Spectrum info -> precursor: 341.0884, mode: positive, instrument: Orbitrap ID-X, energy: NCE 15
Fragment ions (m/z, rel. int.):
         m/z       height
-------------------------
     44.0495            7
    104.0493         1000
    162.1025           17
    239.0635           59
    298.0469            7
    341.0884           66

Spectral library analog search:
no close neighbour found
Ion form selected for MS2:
[M+H]+
Monoisotopic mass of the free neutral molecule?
340.0816
Which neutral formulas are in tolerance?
C9H18ClN6O4P (-1.3 ppm), C17H16N4S2 (-1.5 ppm), C10H18Cl2N6O3 (-1.8 ppm); 48 CHNOPSFCl formulas within 5 ppm
Proposed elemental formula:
C17H16N4S2
Product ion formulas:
239.0635 C14H11N2S+, 104.0493 C7H6N+
Library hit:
4,5-bis(phenylimino)-1,3-dithiolan-2-one dimethylhydrazone
Annotation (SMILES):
CN(C)N=C1SC(=Nc2ccccc2)C(=Nc2ccccc2)S1
